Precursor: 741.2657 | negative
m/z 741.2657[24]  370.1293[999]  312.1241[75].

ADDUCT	[2M-H]-
FORMULA	C20H21NO6
FRAGMENTS	370.1293 C20H20NO6-; 312.1241 C18H18NO4-
GROUPS	carboxylic acid, amide, benzene ring
SMILES	CCOc1cc(C(=O)NC2COc3ccccc3C2)ccc1OCC(=O)O
INSTRUMENT	Bruker timsTOF Pro 2
COLLISION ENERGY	20 eV
CCS	264.3
